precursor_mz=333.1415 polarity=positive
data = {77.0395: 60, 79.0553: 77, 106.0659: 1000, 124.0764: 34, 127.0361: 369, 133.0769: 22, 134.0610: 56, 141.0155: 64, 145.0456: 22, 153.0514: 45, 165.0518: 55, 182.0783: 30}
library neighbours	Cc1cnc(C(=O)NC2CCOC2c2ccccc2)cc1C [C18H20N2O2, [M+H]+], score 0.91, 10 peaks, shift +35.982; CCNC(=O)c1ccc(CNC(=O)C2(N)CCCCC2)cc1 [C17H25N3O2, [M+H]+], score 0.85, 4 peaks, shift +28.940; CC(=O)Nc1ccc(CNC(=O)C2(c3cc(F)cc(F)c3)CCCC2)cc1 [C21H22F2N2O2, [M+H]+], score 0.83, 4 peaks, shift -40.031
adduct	[M+H]+
neutral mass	332.1336
candidate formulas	C18H18F2N2O2 (+1.8 ppm), C8H19F3N8OS (-3.7 ppm), C11H24O11 (+7.1 ppm), C9H22ClFN6O4 (-9.9 ppm); 62 CHNOPSFCl formulas within 10 ppm
formula	C18H18F2N2O2
fragments	165.0518 C10H7F2+, 141.0155 C7H3F2O+, 127.0361 C7H5F2+
smiles	Cc1cnc(C(=O)NC2CCOC2c2ccc(F)c(F)c2)c(C)c1
name	rac-N-[(2R,3S)-2-(3,4-difluorophenyl)oxolan-3-yl]-3,5-dimethylpyridine-2-carboxamide
instrument	Bruker timsTOF Pro 2
collision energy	40 eV
ccs	180.4
